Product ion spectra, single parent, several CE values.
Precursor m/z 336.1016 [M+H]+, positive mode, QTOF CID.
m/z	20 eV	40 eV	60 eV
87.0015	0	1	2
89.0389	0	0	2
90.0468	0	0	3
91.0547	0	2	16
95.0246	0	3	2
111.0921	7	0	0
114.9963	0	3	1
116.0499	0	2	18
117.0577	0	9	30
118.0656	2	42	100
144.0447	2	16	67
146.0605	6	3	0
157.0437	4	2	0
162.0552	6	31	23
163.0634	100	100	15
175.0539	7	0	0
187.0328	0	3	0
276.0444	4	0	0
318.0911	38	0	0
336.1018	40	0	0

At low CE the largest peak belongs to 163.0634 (C9H9NO2+); by high CE, 118.0656 (C8H8N+) is largest.
FORMULA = C15H17N3O4S
SMILES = CC(C)n1cnc(S(=O)(=O)N2CCc3c(C(=O)O)cccc32)c1
